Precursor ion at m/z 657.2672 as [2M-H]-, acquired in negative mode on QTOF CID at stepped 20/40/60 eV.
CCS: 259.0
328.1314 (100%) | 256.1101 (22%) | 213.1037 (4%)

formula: C17H19N3O4
smiles: Cc1ccc(C(=O)Nc2ccc(C(=O)NCCC(=O)O)cc2)n1C
